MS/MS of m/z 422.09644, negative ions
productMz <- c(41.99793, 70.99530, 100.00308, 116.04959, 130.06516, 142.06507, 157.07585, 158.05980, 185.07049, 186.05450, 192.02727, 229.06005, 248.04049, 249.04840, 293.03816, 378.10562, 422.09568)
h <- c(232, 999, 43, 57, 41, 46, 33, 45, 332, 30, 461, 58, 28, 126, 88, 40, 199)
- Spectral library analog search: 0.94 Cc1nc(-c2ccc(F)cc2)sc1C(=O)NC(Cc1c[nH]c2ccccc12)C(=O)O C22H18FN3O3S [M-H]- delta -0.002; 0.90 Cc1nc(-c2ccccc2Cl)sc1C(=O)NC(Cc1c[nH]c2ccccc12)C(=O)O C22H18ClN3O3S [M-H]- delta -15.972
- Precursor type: [M-H]-
- Exact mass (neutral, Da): 423.1053
- Predicted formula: C22H18FN3O3S
- what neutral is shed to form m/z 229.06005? C10H8FNS
- SMILES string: Cc1nc(-c2ccccc2F)sc1C(=O)NC(Cc1c[nH]c2ccccc12)C(=O)O
- Instrument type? Orbitrap ID-X
- CE: stepped or merged NCE 20/30/60
